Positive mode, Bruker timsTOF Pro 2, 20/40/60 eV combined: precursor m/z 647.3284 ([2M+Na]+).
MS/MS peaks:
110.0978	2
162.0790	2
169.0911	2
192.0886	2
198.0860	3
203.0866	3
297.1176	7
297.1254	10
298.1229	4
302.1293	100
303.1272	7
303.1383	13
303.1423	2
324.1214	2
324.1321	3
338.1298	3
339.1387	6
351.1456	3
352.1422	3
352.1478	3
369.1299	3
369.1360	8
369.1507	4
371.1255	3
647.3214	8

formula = C16H20N6O
precursor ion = C32H40N12NaO2+
smiles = Cc1nc(N2CCN(Cc3ccco3)CC2)c2cnn(C)c2n1
